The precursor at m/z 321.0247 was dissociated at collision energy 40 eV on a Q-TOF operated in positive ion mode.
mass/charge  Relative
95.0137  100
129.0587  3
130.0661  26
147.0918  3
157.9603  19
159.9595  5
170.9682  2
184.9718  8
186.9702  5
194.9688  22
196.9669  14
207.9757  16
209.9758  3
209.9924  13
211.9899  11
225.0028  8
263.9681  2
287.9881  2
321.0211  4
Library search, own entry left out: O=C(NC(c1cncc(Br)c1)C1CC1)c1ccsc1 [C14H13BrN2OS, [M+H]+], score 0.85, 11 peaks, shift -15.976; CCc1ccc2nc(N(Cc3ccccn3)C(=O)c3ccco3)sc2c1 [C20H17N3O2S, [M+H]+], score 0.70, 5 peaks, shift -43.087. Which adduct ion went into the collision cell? [M+H]+. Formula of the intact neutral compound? C14H13BrN2O2. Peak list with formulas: 207.9757 C9H7BrN+; 194.9688 C8H6BrN+; 157.9603 C5H5BrN+; 130.0661 C9H8N+; 95.0137 C5H3O2+. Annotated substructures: amide; pyridine; furan; aryl bromide. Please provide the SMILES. C1(C(NC(=O)c2ccoc2)c2cncc(Br)c2)CC1.
